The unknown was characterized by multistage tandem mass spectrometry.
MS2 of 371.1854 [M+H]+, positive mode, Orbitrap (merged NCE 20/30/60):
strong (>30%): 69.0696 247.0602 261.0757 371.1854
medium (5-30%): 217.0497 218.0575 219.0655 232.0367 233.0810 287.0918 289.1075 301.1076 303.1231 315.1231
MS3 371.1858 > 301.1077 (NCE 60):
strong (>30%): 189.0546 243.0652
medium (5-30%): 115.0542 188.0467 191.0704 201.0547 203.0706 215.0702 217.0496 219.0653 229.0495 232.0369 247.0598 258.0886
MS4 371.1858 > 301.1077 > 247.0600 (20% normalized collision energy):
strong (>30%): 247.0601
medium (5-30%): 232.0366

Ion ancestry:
C22H27O5+ -(C5H10)-> C17H17O5+ -(C4H6)-> C13H11O5+
Formula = C22H26O5
Class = Organoheterocyclic compounds > Naphthofurans
Name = Furaquinocin C
Smiles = COC1=C(C)C(=O)c2c(cc(O)c3c2OC(C)C3(C)CCC=C(C)C)C1=O
